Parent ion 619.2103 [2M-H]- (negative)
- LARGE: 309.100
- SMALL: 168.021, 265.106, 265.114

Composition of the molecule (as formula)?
C15H19ClN2O3
Ion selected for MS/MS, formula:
C30H37Cl2N4O6-
Hydrogen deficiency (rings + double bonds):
7
Canonical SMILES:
Cc1cc(C(=O)NC2CCN(CC(=O)O)CC2)ccc1Cl
MS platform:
Bruker timsTOF Pro 2
CE:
20/40/60 eV combined
Collision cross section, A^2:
272.5
